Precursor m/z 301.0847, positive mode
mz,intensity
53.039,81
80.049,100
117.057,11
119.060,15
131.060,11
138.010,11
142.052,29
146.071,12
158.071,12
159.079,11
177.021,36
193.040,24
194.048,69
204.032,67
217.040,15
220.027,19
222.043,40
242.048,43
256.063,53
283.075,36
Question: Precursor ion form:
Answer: [M+H]+
Question: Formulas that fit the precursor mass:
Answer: C15H13ClN4O (-1.2 ppm), C12H19ClF2O2S (+4.0 ppm), C20H12O3 (-4.1 ppm); 29 CHNOPSFCl formulas within 5 ppm
Question: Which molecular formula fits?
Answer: C15H13ClN4O
Question: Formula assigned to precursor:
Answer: C15H14ClN4O+
Question: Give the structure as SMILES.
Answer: N#CC1(CC(=O)Nc2ccn(-c3ccccc3Cl)n2)CC1
Question: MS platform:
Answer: Orbitrap ID-X
Question: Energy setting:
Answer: NCE 45
